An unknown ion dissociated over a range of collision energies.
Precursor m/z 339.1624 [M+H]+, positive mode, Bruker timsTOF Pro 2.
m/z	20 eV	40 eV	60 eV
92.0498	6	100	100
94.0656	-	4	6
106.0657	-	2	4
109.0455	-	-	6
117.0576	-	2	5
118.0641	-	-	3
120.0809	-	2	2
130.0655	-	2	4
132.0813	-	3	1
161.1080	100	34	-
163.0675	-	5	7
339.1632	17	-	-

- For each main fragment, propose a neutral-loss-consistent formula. 92.0498 C6H6N+
- Which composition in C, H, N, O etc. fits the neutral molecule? C19H19FN4O
- Structure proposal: Cc1cc(-c2noc(CN(Cc3cccnc3)C3CC3)n2)ccc1F
